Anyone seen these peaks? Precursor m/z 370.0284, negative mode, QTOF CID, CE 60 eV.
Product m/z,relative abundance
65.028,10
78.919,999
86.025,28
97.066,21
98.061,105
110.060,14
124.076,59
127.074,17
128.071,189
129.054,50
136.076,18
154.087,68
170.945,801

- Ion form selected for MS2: [M-H]-
- So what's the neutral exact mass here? 371.0368
- Identify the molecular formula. C15H18BrNO5
- Propose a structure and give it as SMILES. O=C(NCC(Oc1ccc(Br)cc1)C(=O)O)C1CCOCC1
